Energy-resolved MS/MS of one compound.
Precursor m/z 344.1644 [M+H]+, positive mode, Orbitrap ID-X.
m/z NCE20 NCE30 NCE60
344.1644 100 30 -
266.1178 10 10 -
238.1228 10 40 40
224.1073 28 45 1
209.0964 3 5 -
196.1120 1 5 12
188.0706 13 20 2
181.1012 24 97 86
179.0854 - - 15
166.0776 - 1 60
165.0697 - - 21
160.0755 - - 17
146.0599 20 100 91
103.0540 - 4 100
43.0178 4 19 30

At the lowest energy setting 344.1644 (C23H22NO2+) is the base peak; at the highest, 103.0540 (C8H7+) is.
Major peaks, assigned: 266.1178 C17H16NO2+; 238.1228 C16H16NO+; 224.1073 C15H14NO+; 196.1120 C14H14N+; 188.0706 C11H10NO2+; 181.1012 C14H13+; 179.0854 C14H11+; 166.0776 C13H10+. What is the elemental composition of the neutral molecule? C23H21NO2. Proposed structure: c1ccc(C(C)(C(=O)Nc2cccc(C(C)=O)c2)c2ccccc2)cc1. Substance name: N-(3-acetylphenyl)-2,2-diphenylpropanamide.
